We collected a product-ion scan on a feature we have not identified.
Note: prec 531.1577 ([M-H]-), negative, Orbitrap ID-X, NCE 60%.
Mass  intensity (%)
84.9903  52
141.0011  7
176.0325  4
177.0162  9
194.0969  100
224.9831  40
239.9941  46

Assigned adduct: [M-H]-. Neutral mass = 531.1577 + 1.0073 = 532.1650 Da.
Elemental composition C27H27F3N2O4S (+1.2 ppm, RDBE 14), picked from 284 formulas within 5 ppm.
Sub-formulas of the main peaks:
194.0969 C14H12N-, loss of C13H14F3NO4S
141.0011 C6H5O2S-, loss of C21H21F3N2O2
84.9903 CF3O-, loss of C26H26N2O3S
Top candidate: SMAP-2, C27H27F3N2O4S, SMILES O=S(=O)(NC1CCCC(N2c3ccccc3CCc3ccccc32)C1O)c1ccc(OC(F)(F)F)cc1
